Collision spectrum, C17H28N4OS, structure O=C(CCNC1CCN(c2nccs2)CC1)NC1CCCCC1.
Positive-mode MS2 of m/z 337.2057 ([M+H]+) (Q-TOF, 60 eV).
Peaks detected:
70.066:14 C4H8N+,86.006:12 C3H4NS+,99.015:3,100.022:4,111.002:4 C4H3N2S+,112.022:2 C5H6NS+,113.018:100 C4H5N2S+,127.034:23 C5H7N2S+,139.034:24 C6H7N2S+,167.064:10 C8H11N2S+
Collision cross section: 183.9
